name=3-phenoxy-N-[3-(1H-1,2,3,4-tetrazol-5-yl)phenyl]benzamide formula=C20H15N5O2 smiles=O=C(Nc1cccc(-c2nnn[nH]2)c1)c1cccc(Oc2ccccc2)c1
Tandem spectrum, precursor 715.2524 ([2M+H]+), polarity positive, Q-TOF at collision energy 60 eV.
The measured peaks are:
strong (>30%): 197.060
medium (5-30%): 160.051 171.081 330.123
weak (<5%): 141.070 169.066
Collision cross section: 261.9
